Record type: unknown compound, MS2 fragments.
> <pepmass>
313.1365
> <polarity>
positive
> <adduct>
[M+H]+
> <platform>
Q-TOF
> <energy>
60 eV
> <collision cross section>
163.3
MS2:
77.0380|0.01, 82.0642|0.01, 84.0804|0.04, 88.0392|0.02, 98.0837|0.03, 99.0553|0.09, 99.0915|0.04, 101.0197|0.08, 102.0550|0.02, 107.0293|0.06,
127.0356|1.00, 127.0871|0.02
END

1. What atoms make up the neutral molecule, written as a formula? C15H18F2N2O3
2. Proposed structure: COC(=O)N1CCCN(C(=O)Cc2cc(F)ccc2F)CC1
3. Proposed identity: methyl 4-[2-(2,5-difluorophenyl)acetyl]-1,4-diazepane-1-carboxylate
